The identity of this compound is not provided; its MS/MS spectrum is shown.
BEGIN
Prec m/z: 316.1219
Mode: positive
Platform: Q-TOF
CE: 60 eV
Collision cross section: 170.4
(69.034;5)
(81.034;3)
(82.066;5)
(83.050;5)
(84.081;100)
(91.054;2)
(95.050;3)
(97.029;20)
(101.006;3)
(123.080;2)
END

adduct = [M+H]+
neutral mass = 315.1140
precursor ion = C14H22NO5S+
formula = C14H21NO5S
rdbe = 5
smiles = Cc1ccc(S(=O)(=O)N2CC(C)(C)OC3(CCOC3)C2)o1
